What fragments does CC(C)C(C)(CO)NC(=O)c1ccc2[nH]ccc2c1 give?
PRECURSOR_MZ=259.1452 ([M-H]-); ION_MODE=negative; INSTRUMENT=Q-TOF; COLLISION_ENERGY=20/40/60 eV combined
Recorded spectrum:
259.145 <100>
116.051 <38>
115.043 <25>
141.046 <18>
199.087 <13>
142.067 <8>
211.124 <7>
159.056 <5>
241.135 <4>
114.035 <3>
129.058 <3>
167.062 <2>
Collision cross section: 167.6
